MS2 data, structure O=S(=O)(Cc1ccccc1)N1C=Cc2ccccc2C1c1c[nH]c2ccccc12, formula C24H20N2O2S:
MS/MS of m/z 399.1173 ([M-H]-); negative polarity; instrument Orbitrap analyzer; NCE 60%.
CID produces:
s [> 30 %]: m/z 63.9619 116.0501 243.0920
m [5–30 %]: m/z 216.0811
